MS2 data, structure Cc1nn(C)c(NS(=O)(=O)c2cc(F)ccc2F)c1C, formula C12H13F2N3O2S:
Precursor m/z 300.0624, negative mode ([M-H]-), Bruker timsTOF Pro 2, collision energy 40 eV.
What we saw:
m_z <- c(93.0145, 109.0094, 109.0639, 112.0129, 113.0205, 124.0879, 129.0153, 159.0366, 160.0442, 176.9824, 186.0470, 200.0628, 201.0708, 216.0951, 221.0768, 225.0127, 236.1002, 250.0088, 265.0338, 300.0624)
h <- c(287, 43, 58, 44, 999, 598, 214, 62, 68, 96, 148, 80, 168, 53, 28, 43, 154, 101, 80, 154)
